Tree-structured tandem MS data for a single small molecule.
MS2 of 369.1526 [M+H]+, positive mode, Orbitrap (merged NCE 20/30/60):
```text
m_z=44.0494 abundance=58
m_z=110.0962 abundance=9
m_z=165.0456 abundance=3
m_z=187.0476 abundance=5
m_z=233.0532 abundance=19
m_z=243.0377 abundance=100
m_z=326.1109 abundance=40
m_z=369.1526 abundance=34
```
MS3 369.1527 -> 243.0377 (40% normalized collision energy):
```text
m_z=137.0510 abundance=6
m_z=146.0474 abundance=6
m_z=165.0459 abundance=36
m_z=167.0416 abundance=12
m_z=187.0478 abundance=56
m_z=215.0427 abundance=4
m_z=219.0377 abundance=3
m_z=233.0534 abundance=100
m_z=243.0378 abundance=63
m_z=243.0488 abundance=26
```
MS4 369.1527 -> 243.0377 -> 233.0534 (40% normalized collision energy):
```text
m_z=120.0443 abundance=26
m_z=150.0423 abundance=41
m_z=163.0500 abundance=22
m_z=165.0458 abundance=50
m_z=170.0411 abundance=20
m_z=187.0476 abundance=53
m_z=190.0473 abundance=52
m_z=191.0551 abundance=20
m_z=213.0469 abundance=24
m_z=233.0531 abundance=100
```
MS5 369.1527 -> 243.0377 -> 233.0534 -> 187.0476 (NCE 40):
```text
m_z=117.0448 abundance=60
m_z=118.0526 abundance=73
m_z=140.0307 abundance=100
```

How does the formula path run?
C17H20F3N4O2+ -(C7H14N2)-> C10H6F3N2O2+
Formula	C17H19F3N4O2
Smiles	CN1CC=C(CNC(=O)c2ccc3c(c2)[nH]c(=O)n3CC(F)(F)F)CC1
